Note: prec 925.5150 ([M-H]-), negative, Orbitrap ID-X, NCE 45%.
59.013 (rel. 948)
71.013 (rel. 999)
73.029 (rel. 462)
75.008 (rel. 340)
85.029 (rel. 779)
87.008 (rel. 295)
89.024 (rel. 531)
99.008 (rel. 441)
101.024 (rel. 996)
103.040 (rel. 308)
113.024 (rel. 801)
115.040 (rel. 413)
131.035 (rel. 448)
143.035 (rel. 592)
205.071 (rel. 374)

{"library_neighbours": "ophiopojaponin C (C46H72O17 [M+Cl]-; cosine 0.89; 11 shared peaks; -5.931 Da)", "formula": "C48H78O17", "fragments": "143.035 C6H7O4-, 113.024 C5H5O3-, 101.024 C4H5O3-, 89.024 C3H5O3-, 85.029 C4H5O2-, 73.029 C3H5O2-, 71.013 C3H3O2-, 59.013 C2H3O2-", "diagnostic_ions": "113.024 = hexuronic-acid or hexose ring fragment, 59.013 = acetate or sugar cross-ring ion", "smiles": "CC1OC(OC2C(OC3C(OC4CCC5(C)C(CCC6(C)C5CC=C5C7CC(C)(C)CC(O)C7(C)CCC56C)C4(C)C)OC(C(=O)O)C(O)C3O)OC(CO)C(O)C2O)C(O)C(O)C1O"}
